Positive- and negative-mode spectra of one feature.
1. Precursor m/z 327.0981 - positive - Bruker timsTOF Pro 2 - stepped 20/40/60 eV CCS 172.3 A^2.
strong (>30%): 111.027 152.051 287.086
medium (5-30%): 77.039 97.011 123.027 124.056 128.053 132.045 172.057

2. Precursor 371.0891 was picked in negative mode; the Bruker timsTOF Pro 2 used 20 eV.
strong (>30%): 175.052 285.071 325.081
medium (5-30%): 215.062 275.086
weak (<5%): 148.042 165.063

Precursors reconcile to 326.0908 from 327.0981 as [M+H]+; 326.0909 from 371.0891 as [M+HCOO]-.
Elemental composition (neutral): C15H16F2N2O2S
Fragment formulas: from the [M+H]+ precursor, 287.086 C15H15N2O2S+; 172.057 C8H8F2NO+; 152.051 C8H7FNO+; 111.027 C6H7S+; 77.039 C6H5+
Inferred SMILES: O=C(CNc1ccccc1OC(F)F)NCCc1cccs1
Name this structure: 2-{[2-(difluoromethoxy)phenyl]amino}-N-[2-(thiophen-2-yl)ethyl]acetamide
